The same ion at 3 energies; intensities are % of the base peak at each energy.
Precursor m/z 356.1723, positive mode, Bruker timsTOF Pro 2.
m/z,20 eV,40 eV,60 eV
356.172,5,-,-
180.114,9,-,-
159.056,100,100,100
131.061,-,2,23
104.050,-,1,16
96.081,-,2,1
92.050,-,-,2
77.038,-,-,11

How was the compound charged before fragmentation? [M+H]+
Major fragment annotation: 159.056 C9H7N2O+, 131.061 C8H7N2+
Based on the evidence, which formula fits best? C18H21N5O3
Suggested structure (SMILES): Cc1ccn2ncc(C(=O)N3CCCC(O)(Cc4nc(C)no4)C3)c2c1
